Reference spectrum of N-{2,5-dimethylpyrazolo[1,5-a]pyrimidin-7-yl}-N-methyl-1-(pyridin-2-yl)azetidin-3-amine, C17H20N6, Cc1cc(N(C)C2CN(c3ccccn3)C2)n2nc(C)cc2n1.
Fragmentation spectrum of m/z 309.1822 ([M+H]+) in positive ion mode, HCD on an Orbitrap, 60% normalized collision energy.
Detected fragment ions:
medium, 5-30%: 78.0336 105.0444 131.0602 162.1026 188.1184 215.1295
strong, 30-100%: 96.0441 133.0758
